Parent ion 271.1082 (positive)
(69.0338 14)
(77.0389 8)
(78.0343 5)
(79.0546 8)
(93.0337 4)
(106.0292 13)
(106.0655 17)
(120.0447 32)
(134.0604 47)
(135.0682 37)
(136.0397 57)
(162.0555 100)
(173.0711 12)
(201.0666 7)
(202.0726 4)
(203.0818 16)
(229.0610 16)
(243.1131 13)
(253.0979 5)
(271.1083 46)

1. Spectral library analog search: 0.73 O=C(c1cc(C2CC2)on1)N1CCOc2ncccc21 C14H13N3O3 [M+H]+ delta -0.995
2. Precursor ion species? [M+H]+
3. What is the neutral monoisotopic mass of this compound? 270.1004
4. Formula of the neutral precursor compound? C15H14N2O3
5. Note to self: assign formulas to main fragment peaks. 229.0610 C12H9N2O3+, 203.0818 C11H11N2O2+, 162.0555 C9H8NO2+, 136.0397 C7H6NO2+, 135.0682 C8H9NO+, 134.0604 C8H8NO+, 120.0447 C7H6NO+, 106.0655 C7H8N+
6. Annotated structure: O=C(c1cc(C2CC2)on1)N1CCOc2ccccc21
7. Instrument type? Bruker timsTOF Pro 2
8. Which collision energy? stepped 20/40/60 eV
9. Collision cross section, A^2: 158.9
